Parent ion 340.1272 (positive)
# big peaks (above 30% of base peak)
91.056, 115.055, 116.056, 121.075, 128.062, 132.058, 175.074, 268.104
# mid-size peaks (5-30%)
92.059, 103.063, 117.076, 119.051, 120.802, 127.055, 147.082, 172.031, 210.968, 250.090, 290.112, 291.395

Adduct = [M+H]+
Neutral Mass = 339.1195
Candidate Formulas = C16H16F3N3O2 (+1.4 ppm), C13H17N5O6 (+6.0 ppm), C9H19FN7O4P (-6.2 ppm), C13H25NO5S2 (+7.4 ppm); 65 CHNOPSFCl formulas within 10 ppm
Formula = C16H16F3N3O2
Smiles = Cn1ncc(NC(=O)c2cccc(C3CCOC3)c2)c1C(F)(F)F
Instrument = Bruker timsTOF Pro 2
Collision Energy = 60 eV
